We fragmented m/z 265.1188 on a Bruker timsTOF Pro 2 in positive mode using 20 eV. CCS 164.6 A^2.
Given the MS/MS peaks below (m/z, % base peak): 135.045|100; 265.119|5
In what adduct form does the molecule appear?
[M+H]+
What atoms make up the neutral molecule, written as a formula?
C13H16N2O4
Key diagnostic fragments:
135.045 = methylenedioxybenzyl or methoxybenzoyl
Annotated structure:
O=C(NCc1ccc2c(c1)OCO2)C1CNCCO1
